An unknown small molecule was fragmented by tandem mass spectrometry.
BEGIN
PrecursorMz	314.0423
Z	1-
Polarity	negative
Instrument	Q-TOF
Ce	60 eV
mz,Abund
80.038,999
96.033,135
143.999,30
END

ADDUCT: [M-H]-
NEUTRAL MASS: 315.0489
PRECURSOR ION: C12H10F2N3O3S-
FRAGMENTS: 80.038 C4H4N2-
FORMULA: C12H11F2N3O3S
RDBE: 8
GROUPS: aniline nitrogen; sulfonamide; benzene ring; pyrazole; aryl fluoride
SMILES: Cc1[nH]ncc1S(=O)(=O)N1CCOc2cc(F)c(F)cc21
NAME: 6,7-difluoro-4-[(5-methyl-1H-pyrazol-4-yl)sulfonyl]-3,4-dihydro-2H-1,4-benzoxazine
